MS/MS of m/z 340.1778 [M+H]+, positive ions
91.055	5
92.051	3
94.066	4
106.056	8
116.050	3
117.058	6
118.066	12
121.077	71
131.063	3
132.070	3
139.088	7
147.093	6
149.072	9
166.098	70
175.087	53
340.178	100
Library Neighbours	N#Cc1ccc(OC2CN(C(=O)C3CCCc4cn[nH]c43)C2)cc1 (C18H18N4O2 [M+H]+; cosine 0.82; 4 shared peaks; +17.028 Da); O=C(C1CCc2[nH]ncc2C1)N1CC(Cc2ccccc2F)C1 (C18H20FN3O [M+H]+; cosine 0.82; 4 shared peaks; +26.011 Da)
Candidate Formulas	C18H21N5O2 (+2.9 ppm), C10H25N7O4S (+4.9 ppm), C17H25NO6 (+6.9 ppm); 32 CHNOPSFCl formulas within 10 ppm
Formula	C18H21N5O2
Smiles	CN(C)c1ccnc(C(=O)NC2CC(=O)N(C)C2c2cccnc2)c1
Instrument	Bruker timsTOF Pro 2
Collision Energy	20/40/60 eV combined
Ccs	190.3
